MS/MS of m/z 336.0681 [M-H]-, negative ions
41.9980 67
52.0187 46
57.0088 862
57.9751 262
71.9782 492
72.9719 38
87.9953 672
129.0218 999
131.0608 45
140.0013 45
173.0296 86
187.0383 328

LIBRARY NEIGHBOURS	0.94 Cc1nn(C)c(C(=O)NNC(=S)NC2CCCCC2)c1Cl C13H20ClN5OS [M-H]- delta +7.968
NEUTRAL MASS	337.0764
FORMULA	C14H16ClN5OS
PRECURSOR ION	C14H15ClN5OS-
SMILES	Cc1nn(C)c(C(=O)NNC(=S)NCc2ccccc2)c1Cl
INSTRUMENT	Orbitrap ID-X
COLLISION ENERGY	NCE 60
